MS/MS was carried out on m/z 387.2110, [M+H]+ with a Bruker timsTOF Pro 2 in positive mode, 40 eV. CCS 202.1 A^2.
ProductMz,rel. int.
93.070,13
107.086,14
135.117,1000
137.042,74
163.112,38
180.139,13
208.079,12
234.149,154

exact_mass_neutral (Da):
386.2028
Give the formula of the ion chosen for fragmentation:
C22H31N2O2S+
What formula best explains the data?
C22H30N2O2S
Total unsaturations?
9
Give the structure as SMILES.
O=C(CCNC(=O)C12CC3CC(CC(C3)C1)C2)NCCSc1ccccc1
